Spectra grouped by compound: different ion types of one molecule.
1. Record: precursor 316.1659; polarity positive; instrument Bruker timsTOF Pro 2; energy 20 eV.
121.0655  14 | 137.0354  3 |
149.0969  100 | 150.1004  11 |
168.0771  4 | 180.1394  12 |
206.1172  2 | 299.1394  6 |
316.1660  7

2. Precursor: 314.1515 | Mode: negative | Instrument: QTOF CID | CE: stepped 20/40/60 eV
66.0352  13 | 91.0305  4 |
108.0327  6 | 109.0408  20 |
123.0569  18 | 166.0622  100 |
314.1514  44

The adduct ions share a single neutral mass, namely 315.1586 from 316.1659 as [M+H]+; 315.1588 from 314.1515 as [M-H]-.
FORMULA: C17H21N3O3
FRAGMENTS: from the [M+H]+ precursor, 299.1394 C17H19N2O3+; 180.1394 C11H18NO+; 168.0771 C7H10N3O2+; 149.0969 C10H13O+; 121.0655 C8H9O+
SMILES: COc1ccc(CC(C)N(C)C(=O)c2cc(C(N)=O)c[nH]2)cc1
